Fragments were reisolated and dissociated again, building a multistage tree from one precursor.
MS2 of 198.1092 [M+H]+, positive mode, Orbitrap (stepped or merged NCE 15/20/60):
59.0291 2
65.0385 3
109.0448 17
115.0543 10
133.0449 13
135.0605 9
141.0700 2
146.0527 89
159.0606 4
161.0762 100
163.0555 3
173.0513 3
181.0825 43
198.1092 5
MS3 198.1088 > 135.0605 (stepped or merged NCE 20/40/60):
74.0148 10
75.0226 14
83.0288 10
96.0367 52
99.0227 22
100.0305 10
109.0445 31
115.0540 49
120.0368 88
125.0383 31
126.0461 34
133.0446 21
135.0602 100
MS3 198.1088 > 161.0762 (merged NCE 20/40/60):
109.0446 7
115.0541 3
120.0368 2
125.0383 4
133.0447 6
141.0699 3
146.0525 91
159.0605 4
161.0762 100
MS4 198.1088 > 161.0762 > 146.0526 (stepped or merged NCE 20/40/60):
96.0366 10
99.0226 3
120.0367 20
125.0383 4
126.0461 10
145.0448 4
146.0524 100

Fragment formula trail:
C11H14F2N+ -(FH4N)-> C11H10F+ -(CH3)-> C10H7F+
Formula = C11H13F2N
Smiles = NCC(=CF)CCc1ccc(F)cc1
Name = Mofegiline
